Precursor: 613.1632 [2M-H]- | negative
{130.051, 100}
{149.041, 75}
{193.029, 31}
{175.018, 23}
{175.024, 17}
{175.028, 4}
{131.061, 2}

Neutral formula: C15H14FNO5. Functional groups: carboxylic acid, amide, benzene ring, morpholine, furan, aryl fluoride. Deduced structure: O=C(O)C1COCCN1C(=O)Cc1coc2cc(F)ccc12. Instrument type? Bruker timsTOF Pro 2. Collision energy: 60 eV. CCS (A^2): 233.0.
